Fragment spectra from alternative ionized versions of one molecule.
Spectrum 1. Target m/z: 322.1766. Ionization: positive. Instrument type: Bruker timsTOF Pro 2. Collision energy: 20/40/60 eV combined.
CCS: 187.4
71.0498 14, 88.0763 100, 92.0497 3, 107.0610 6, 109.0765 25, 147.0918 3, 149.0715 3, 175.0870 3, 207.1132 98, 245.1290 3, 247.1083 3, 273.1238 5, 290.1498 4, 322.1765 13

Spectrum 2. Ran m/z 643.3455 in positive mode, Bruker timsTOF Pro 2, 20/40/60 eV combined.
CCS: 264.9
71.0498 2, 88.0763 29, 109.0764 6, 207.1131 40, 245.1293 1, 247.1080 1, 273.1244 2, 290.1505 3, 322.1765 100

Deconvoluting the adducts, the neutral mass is 321.1693 from 322.1766 as [M+H]+, 321.1691 from 643.3455 as [2M+H]+.
{"formula": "C16H23N3O4", "fragments": "from the [2M+H]+ precursor, 322.1765 C16H24N3O4+, 207.1131 C11H15N2O2+, 109.0764 C6H9N2+, 88.0763 C4H10NO+", "smiles": "COC(C)C(N)C(=O)Nc1ccc(NC(=O)C2CCCO2)cc1"}
